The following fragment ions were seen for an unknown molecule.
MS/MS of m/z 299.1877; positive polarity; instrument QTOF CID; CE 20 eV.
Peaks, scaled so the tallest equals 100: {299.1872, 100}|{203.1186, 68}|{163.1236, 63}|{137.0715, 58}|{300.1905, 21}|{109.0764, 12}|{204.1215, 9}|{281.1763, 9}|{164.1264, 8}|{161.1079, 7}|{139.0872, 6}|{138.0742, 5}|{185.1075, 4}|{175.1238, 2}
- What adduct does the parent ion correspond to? [M+H]+
- What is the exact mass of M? 298.1794
- For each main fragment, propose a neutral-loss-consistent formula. 203.1186 C12H15N2O+, 163.1236 C10H15N2+, 137.0715 C7H9N2O+
- Give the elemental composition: C17H22N4O
- Sum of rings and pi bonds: 9
- Functional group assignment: amide, aniline nitrogen, benzene ring, pyrrolidine, pyrazole
- Annotated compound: 2-(3,5-dimethyl-1H-pyrazol-1-yl)-N-[2-(pyrrolidin-1-yl)phenyl]acetamide
- Suggested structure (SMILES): Cc1cc(C)n(CC(=O)Nc2ccccc2N2CCCC2)n1
